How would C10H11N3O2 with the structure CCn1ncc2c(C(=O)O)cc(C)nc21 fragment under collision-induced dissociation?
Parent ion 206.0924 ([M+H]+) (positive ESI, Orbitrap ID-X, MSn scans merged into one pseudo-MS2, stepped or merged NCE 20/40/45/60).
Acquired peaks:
> 30 %: [94.065, 178.061, 206.092]
5–30 %: [53.039, 67.054, 122.060, 150.066]
≤ 5 %: [42.034, 65.038, 91.029, 93.057, 95.049]
